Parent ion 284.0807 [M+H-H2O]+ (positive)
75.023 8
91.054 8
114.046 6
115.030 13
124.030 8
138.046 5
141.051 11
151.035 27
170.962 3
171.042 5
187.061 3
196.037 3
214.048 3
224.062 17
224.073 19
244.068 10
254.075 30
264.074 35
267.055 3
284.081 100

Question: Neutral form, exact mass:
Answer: 301.0838
Question: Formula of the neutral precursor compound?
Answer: C13H11F4N3O
Question: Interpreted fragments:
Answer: 264.074 C13H9F3N3+; 244.068 C13H8F2N3+; 151.035 C9H5F2+; 141.051 C8H7F2+; 124.030 C5H3FN3+
Question: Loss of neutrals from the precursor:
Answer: FH (hydrogen fluoride) to 264.074
Question: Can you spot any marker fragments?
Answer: 91.054 = benzyl/tropylium
Question: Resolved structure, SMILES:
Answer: OC(CNc1ncc(F)cn1)c1ccc(C(F)(F)F)cc1
Question: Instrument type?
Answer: Orbitrap ID-X, MSn scans merged into one pseudo-MS2
Question: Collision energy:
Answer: stepped or merged NCE 20/40/45/60
